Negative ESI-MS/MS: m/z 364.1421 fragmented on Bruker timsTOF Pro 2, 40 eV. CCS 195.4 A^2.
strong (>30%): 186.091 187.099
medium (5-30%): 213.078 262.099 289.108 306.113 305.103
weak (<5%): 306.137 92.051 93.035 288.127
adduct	[M-H]-
formula	C19H19N5O3
smiles	CCc1n[nH]c(-c2ccccc2NC(=O)c2ccc(OCC(N)=O)cc2)n1
